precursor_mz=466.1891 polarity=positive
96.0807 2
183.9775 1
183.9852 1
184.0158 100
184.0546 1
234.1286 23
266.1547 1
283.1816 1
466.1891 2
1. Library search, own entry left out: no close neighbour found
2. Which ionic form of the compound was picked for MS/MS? [M+H]+
3. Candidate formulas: C18H38Cl2NO6P (+1.0 ppm), C23H29ClFN3O4 (-2.7 ppm), C14H31ClF2N7O4P (-2.9 ppm), C19H33ClN3O6P (+4.9 ppm); 109 CHNOPSFCl formulas within 5 ppm
4. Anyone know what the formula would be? C23H29ClFN3O4
5. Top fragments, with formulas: 234.1286 C14H17FNO+, 184.0158 C8H7ClNO2+
6. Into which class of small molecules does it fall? Benzenoids > Benzene and substituted derivatives > Benzoic acids and derivatives
7. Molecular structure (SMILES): COc1cc(N)c(Cl)cc1C(=O)NC1CCN(CCCOc2ccc(F)cc2)CC1OC
8. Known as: cisapride
9. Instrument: Orbitrap ID-X
10. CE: NCE 30
